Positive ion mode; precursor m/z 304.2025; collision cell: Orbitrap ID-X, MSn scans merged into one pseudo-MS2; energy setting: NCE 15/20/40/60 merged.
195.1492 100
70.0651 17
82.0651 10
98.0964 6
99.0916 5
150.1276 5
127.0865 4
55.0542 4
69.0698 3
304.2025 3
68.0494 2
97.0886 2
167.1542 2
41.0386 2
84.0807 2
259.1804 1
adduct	[M+H]+
neutral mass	303.1947
formula	C17H25N3O2
fragments	195.1492 C11H19N2O+; 150.1276 C10H16N+; 127.0865 C6H11N2O+; 99.0916 C5H11N2+; 98.0964 C6H12N+; 82.0651 C5H8N+; 70.0651 C4H8N+; 55.0542 C4H7+
groups	lactam; tertiary amine; pyridine; piperidine
smiles	Cc1cnccc1OCC1CCN(C2CCCNC2=O)CC1
name	4-{[(3-methylpyridin-4-yl)oxy]methyl}-[1,3'-bipiperidine]-2'-one
